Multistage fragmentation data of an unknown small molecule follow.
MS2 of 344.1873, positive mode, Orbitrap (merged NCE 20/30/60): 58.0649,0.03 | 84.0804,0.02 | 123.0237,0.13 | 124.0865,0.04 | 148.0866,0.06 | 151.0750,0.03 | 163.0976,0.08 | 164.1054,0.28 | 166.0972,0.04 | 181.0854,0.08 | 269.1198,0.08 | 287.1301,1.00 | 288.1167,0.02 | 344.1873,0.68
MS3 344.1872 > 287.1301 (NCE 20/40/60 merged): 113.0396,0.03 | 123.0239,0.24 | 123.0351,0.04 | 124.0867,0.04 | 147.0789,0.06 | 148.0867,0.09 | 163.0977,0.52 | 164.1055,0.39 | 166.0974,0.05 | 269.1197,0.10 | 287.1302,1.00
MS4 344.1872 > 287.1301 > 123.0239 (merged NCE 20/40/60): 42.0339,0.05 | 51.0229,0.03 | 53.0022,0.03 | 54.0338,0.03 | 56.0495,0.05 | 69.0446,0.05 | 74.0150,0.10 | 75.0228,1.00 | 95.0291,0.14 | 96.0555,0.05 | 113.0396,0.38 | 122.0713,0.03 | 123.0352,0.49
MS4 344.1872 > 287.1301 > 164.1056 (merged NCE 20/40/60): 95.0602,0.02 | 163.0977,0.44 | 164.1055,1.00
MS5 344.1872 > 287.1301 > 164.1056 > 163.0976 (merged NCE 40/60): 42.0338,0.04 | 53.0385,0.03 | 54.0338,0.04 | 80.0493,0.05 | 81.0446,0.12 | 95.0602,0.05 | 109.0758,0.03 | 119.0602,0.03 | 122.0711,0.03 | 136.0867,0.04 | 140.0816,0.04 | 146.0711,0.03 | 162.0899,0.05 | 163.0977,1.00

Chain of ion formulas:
C18H23FN5O+ -(C3H7N)-> C15H16FN4O+ -(C8H12N4)-> C7H4FO+
C18H23FN5O+ -(C3H7N)-> C15H16FN4O+ -(C7H4FO)-> C8H12N4+ -(H)-> C8H11N4+
Which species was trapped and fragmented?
[M+H]+
Candidate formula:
C18H22FN5O
Deduced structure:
Cc1nc(N2CCN(C)CC2)nc(C)c1NC(=O)c1cccc(F)c1
